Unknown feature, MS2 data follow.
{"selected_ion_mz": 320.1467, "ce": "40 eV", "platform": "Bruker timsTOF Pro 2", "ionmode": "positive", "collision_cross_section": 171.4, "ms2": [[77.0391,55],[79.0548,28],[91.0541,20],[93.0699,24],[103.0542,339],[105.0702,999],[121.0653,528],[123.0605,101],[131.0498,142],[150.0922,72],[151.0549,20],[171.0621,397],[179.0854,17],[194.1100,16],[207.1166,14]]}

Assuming [M+H]+, what neutral mass results? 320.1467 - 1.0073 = 319.1394 Da.
formula_candidates=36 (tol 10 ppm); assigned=C18H19F2NO2; error=+3.3 ppm; rdbe=9
Fragments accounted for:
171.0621 C9H9F2O+, loss of C9H11NO
123.0605 C8H8F+, loss of C10H12FNO2
121.0653 C8H9O+, loss of C10H11F2NO
105.0702 C8H9+, loss of C10H11F2NO2
103.0542 C8H7+, loss of C10H13F2NO2
77.0391 C6H5+, loss of C12H15F2NO2; phenyl
Conclusion: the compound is Cc1ccccc1CC(=O)NC(C)c1cccc(OC(F)F)c1, formula C18H19F2NO2.
